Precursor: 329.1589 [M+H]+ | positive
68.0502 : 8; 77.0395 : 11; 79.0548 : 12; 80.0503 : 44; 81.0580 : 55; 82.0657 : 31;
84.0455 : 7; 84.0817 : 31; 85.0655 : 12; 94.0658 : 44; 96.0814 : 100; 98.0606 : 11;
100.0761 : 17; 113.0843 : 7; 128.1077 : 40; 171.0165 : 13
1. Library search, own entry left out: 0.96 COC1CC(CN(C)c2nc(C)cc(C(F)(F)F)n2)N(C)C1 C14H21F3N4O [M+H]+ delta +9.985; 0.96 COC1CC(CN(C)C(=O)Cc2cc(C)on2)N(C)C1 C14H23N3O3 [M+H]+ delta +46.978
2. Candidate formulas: C15H19F3N4O (+1.6 ppm), C11H21N8O2P (-2.7 ppm), C9H21FN6O6 (+2.9 ppm), C9H24N6O5S (-3.9 ppm), C14H21FN4O4 (-9.3 ppm); 46 CHNOPSFCl formulas within 10 ppm
3. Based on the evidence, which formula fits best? C15H19F3N4O
4. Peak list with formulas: 171.0165 C7H2F3N2+; 128.1077 C7H14NO+; 100.0761 C5H10NO+; 98.0606 C5H8NO+; 96.0814 C6H10N+; 85.0655 C5H9O+; 84.0817 C5H10N+; 82.0657 C5H8N+
5. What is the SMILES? C1(CN(C)c2nc(C(F)(F)F)ccc2C#N)CC(OC)CN1C
6. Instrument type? Bruker timsTOF Pro 2
7. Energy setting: 60 eV
8. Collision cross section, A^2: 166.0
